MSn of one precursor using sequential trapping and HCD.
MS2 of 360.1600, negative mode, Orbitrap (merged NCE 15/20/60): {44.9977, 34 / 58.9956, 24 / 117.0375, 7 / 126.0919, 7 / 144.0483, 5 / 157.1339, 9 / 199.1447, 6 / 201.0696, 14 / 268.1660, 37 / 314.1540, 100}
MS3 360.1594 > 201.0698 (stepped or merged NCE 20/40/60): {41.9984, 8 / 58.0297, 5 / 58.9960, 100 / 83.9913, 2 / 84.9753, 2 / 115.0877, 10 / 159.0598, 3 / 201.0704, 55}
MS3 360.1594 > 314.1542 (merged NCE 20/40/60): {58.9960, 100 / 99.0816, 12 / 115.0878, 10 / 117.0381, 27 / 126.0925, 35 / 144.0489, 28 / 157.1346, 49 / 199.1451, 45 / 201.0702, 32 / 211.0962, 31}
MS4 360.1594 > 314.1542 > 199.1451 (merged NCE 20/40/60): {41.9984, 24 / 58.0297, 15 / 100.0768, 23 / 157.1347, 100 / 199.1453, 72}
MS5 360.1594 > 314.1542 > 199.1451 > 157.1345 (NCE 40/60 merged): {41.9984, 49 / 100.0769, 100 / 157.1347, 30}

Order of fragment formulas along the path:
C15H26N3O5S- -(C7H13NO3)-> C8H13N2O2S-
C15H26N3O5S- -(CH2O2)-> C14H24N3O3S- -(C4H5NOS)-> C10H19N2O2- -(C2H2O)-> C8H17N2O-
{"adduct": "[M+HCOO]-", "formula": "C14H25N3O3S", "smiles": "CC(C)(C)C(=O)N1CSCC1C(=O)NCCCNC(C)=O"}
